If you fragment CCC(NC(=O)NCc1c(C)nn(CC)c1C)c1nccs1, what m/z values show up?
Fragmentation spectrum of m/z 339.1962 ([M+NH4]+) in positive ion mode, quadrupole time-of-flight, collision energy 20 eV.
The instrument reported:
strong (>30%): 294.136
medium (5-30%): 134.097 161.046 339.193
weak (<5%): 276.124
CCS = 179.5
